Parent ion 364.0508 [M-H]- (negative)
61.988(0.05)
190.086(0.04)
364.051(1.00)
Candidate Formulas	C9H21ClN3O6PS (+1.0 ppm), C18H17Cl2NO3 (-1.3 ppm), C14H18ClF2N3S2 (-4.9 ppm); 61 CHNOPSFCl formulas within 5 ppm
Formula	C18H17Cl2NO3
Groups	ester; amide; benzene ring; aryl chloride
Smiles	CC(C)C(=O)Nc1cccc(C(=O)OCc2ccc(Cl)c(Cl)c2)c1
Instrument	Orbitrap ID-X
Collision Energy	NCE 20%
